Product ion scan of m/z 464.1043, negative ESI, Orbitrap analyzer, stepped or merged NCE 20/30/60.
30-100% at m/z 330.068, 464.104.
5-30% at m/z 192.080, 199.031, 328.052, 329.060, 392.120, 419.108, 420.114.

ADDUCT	[M-H]-
FORMULA	C29H20ClNO3
SMILES	O=C(O)c1cccc(CN2C(=O)C(=C(c3ccccc3)c3ccc(Cl)cc3)c3ccccc32)c1
